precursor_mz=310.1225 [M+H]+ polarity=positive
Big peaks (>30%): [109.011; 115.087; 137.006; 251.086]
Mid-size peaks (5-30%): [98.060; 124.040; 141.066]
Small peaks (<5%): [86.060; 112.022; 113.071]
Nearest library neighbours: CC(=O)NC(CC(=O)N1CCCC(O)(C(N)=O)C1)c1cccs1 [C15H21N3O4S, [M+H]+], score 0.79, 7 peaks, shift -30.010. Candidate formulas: C14H19N3O3S (+1.7 ppm), C11H17F2N3O5 (+5.2 ppm), C14H19F4NS (-7.1 ppm); 38 CHNOPSFCl formulas within 10 ppm. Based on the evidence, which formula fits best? C14H19N3O3S. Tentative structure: CC(=O)NC(CC(=O)N1CCC(C(N)=O)C1)c1cccs1. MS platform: Bruker timsTOF Pro 2. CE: stepped 20/40/60 eV. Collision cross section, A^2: 255.2.
